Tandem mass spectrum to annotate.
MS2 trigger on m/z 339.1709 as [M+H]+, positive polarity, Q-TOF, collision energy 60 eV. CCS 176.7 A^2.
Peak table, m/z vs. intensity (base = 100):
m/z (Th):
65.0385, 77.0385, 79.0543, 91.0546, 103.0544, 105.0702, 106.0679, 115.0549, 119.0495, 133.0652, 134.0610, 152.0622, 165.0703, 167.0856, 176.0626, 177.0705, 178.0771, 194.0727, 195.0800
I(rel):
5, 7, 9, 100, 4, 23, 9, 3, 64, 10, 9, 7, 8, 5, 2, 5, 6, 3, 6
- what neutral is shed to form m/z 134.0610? C12H15NO2
- Molecular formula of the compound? C20H22N2O3
- Anyone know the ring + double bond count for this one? 11
- Tentative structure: CCNC(=O)c1cccc(CNC(=O)C2COc3ccccc3C2)c1
